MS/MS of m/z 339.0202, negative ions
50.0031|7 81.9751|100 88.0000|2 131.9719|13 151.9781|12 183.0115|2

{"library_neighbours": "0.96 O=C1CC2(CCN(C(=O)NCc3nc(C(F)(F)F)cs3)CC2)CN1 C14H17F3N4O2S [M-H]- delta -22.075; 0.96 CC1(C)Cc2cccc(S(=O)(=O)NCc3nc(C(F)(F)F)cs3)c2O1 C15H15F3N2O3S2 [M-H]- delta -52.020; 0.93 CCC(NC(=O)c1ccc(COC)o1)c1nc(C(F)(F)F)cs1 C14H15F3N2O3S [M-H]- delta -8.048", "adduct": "[M-H]-", "neutral_mass": "340.0276", "candidate_formulas": "C10H11F3N4O2S2 (-0.2 ppm), C8H5F5N8S (-1.0 ppm), C17H10Cl2N4 (-2.3 ppm); 67 CHNOPSFCl formulas within 5 ppm", "formula": "C10H11F3N4O2S2", "fragments": "151.9781 C4HF3NS-, 131.9719 C4F2NS-, 81.9751 C3NS-", "smiles": "Cc1cnn(C)c1S(=O)(=O)NCc1nc(C(F)(F)F)cs1", "instrument": "Orbitrap ID-X", "collision_energy": "60% (normalized)"}
